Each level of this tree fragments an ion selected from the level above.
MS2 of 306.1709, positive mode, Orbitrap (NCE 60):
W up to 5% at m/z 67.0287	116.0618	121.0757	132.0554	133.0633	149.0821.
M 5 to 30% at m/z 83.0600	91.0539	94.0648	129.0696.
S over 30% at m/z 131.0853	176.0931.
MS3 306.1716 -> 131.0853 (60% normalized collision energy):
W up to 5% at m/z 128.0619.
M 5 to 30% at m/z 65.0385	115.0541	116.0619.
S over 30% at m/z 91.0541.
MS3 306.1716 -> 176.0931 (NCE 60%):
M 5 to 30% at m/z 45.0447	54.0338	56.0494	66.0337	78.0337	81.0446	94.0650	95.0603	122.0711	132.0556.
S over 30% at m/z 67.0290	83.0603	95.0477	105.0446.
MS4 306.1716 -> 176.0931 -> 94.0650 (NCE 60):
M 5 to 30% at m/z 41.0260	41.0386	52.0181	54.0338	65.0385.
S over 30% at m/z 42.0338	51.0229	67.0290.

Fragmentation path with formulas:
C18H20N5+ -(C8H9N5)-> C10H11+
C18H20N5+ -(C10H10)-> C8H10N5+
Q: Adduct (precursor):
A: [M+H]+
Q: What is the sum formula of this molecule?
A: C18H19N5
Q: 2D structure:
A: c1c(NC2CCCc3ccccc32)ncnc1-n1cc(C)cn1
